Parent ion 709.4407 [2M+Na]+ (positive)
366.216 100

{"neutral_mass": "343.2260", "formula": "C20H29N3O2", "instrument": "Bruker timsTOF Pro 2", "collision_energy": "20/40/60 eV combined", "ccs": "276.5"}
